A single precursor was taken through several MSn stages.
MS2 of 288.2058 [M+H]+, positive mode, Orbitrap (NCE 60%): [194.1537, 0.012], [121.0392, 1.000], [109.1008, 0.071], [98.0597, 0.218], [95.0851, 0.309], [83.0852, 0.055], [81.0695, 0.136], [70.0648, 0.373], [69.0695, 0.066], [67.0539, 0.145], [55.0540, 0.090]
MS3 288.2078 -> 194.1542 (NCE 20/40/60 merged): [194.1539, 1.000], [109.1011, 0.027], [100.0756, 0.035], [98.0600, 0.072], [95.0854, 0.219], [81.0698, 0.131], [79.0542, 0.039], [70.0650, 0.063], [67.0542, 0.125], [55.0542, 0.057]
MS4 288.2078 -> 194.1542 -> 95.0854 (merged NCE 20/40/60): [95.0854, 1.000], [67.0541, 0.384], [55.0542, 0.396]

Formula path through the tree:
C17H26N3O+ -(C5H6N2)-> C12H20NO+ -(C5H9NO)-> C7H11+
Q: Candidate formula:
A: C17H25N3O
Q: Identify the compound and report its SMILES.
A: O=C(Nc1ccncc1)N1CCCC1CC1CCCCC1
